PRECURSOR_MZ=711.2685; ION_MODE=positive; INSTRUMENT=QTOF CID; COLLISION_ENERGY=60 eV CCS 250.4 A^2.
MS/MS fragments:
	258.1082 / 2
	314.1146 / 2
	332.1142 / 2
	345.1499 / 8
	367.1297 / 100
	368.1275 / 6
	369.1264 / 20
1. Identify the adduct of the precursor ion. [2M+Na]+
2. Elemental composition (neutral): C18H21ClN4O
